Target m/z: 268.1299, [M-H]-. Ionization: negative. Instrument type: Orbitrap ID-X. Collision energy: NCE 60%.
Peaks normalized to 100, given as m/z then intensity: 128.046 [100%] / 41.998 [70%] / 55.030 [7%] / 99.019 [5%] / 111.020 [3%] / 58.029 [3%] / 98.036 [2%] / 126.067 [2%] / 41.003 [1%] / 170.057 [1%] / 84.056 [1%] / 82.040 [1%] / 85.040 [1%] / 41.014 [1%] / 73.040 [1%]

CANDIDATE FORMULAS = C12H19N3O4 (-1.4 ppm), C7H20ClN7O2 (+1.8 ppm), C13H20FN3S (+3.6 ppm); 5 CHNOPSFCl formulas within 5 ppm
FORMULA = C12H19N3O4
FRAGMENTS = 128.046 C4H6N3O2-; 55.030 C2H3N2-; 41.998 CNO-
DIAGNOSTIC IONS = 41.998 = cyanate
GROUPS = amide, alcohol
SMILES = O=C(CC1(O)CCCCC1)NCCc1nc(=O)o[nH]1
